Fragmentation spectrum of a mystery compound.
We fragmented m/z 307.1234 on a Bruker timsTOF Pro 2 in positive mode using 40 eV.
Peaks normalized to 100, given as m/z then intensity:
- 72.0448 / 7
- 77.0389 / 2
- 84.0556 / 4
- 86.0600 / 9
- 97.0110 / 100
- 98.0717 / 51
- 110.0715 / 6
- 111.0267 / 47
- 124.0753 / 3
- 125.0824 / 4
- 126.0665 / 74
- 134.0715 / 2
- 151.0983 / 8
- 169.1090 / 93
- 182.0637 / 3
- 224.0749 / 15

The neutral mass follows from [M+H]+ as 307.1234 - 1.0073 = 306.1161 Da.
How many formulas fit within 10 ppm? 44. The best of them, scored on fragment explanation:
C11H19FN4O3S -0.2 ppm, 100%
C14H18N4O2S +3.5 ppm, 100%
C9H19ClN8S +6.3 ppm, 100%
C11H16F2N4O4 +7.1 ppm, 100%
The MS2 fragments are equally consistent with C14H18N4O2S and with C9H19ClN8S; C14H18N4O2S is the formula (+3.5 ppm, RDBE 8).
Here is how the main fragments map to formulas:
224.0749 C11H14NO2S+, loss of C3H5N3
169.1090 C7H13N4O+, loss of C7H6OS
126.0665 C5H8N3O+, loss of C9H11NOS
111.0267 C6H7S+, loss of C8H12N4O2
98.0717 C4H8N3+, loss of C10H11NO2S
97.0110 C5H5S+, loss of C9H14N4O2
86.0600 C4H8NO+, loss of C10H11N3OS
The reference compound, Cc1n[nH]c(C2CN(C(=O)CCc3ccsc3)CCO2)n1, has the formula C14H18N4O2S.
